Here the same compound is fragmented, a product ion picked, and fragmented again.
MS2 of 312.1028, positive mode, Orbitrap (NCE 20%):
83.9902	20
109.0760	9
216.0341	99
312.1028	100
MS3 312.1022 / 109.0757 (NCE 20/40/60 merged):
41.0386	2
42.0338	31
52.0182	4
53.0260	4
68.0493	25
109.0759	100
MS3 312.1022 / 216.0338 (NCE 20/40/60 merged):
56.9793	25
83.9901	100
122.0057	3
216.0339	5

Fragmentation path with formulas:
C14H14N7S+, minus C8H5N5S gives C6H9N2+
C14H14N7S+, minus C5H8N2 gives C9H6N5S+
Question: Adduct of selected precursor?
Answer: [M+H]+
Question: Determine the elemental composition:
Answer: C14H13N7S
Question: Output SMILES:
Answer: Cc1cc(C)n(Cc2nnc3sc(-c4ccncc4)nn23)n1
